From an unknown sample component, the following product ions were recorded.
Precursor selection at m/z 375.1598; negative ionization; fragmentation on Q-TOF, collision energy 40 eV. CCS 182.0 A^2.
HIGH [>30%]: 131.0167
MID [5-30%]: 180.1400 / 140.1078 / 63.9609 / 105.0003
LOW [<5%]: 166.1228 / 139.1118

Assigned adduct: [M+HCOO]-. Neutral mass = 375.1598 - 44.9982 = 330.1616 Da.
For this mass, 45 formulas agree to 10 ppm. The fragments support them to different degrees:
C15H26N2O4S +0.8 ppm, 100%
C16H22N6S -3.2 ppm, 100%
C16H27FN2S2 +4.9 ppm, 100%
The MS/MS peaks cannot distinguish C15H26N2O4S from C16H22N6S. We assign C15H26N2O4S (+0.8 ppm error, RDBE 4).
Diagnostic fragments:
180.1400 C11H18NO-, loss of C5H9NO5S
140.1078 C8H14NO-, loss of C8H13NO5S
131.0167 C5H7O2S-, loss of C11H20N2O4
105.0003 C3H5O2S-, loss of C13H22N2O4
63.9609 O2S-, loss of C16H27N2O4
Structure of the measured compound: N-methyl-2-{4-[2-(1-methylcyclopentyl)acetyl]-1,1-dioxo-1lambda6-thiomorpholin-3-yl}acetamide, C15H26N2O4S, CNC(=O)CC1CS(=O)(=O)CCN1C(=O)CC1(C)CCCC1.
